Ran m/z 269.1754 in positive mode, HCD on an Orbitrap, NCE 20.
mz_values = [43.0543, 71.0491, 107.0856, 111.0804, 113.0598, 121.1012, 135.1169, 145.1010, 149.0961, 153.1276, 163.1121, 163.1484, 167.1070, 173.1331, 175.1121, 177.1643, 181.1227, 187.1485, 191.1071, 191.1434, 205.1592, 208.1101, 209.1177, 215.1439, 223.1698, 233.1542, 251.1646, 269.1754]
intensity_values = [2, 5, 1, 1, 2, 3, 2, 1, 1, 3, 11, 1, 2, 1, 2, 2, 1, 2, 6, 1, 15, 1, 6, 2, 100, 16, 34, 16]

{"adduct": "[M+H]+", "neutral_mass": "268.1675", "precursor_ion": "C15H25O4+", "fragments": "251.1646 C15H23O3+, 233.1542 C15H21O2+, 223.1698 C14H23O2+", "neutral_losses": "H2O (water) to 251.1646, H4O2 (two waters) to 233.1542, CH2O2 (formic acid (or H2O + CO)) to 223.1698", "formula": "C15H24O4", "rdbe": "4", "class": "Lipids and lipid-like molecules > Prenol lipids > Monoterpenoids", "groups": "carboxylic acid; ketone", "smiles": "CC(C)C(=O)C1(C(C)CC(=O)O)CCC(C)C(=O)C1", "name": "Acoric acid"}
